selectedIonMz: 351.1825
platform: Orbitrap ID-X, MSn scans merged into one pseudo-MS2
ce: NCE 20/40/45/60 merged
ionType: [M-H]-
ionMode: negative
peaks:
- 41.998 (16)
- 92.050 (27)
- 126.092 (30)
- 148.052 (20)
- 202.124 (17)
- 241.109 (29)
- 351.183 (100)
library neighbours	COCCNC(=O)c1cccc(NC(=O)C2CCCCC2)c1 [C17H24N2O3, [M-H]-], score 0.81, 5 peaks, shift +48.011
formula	C20H24N4O2
precursor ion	C20H23N4O2-
groups	amide, benzene ring, pyrazole
smiles	O=C(Nc1cc2n(n1)CCC2)c1cccc(NC(=O)C2CCCCC2)c1
name	3-cyclohexaneamido-N-{4H,5H,6H-pyrrolo[1,2-b]pyrazol-2-yl}benzamide
